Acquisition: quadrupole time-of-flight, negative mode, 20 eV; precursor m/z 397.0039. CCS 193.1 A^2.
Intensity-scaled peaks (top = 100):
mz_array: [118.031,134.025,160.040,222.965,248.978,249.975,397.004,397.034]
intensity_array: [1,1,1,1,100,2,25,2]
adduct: [M-H]-
formula: C16H11BrN6O2
smiles: Oc1ccccc1-c1nc(Cn2nnc(-c3ccc(Br)cc3)n2)no1
